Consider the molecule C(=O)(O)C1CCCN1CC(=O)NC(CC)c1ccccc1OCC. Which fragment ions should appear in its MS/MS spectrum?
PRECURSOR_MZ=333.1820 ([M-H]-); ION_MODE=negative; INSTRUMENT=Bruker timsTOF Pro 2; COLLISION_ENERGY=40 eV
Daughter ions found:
#1 82.067, int 4
#2 93.034, int 12
#3 99.056, int 3
#4 110.061, int 11
#5 112.040, int 3
#6 114.056, int 4
#7 120.045, int 12
#8 125.035, int 9
#9 125.072, int 3
#10 126.056, int 48
#11 127.087, int 100
#12 133.065, int 39
#13 135.056, int 3
#14 150.092, int 18
#15 153.067, int 49
#16 167.120, int 3
#17 171.077, int 14
#18 231.115, int 7
#19 233.128, int 3
#20 261.161, int 5
